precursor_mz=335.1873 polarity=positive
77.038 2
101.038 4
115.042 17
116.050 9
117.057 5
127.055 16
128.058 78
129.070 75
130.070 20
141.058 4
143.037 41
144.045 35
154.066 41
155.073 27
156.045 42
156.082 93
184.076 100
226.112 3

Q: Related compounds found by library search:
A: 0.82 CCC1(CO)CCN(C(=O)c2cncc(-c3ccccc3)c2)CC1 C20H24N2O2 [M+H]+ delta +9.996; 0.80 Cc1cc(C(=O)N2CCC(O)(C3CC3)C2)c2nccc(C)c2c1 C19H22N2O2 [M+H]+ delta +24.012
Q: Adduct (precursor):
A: [M+H]+
Q: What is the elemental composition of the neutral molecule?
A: C20H22N4O
Q: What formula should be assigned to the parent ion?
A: C20H23N4O+
Q: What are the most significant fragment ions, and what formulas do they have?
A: 184.076 C12H10NO+; 156.082 C11H10N+; 156.045 C10H6NO+; 155.073 C11H9N+; 154.066 C11H8N+; 144.045 C9H6NO+; 116.050 C8H6N+; 115.042 C8H5N+
Q: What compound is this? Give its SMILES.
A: C=CCn1cc(C(=O)N2CCCC2Cn2cccn2)c2ccccc21
Q: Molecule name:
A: 1-(prop-2-en-1-yl)-3-{2-[(1H-pyrazol-1-yl)methyl]pyrrolidine-1-carbonyl}-1H-indole
Q: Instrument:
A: Bruker timsTOF Pro 2
Q: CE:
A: 60 eV
Q: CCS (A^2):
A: 183.9
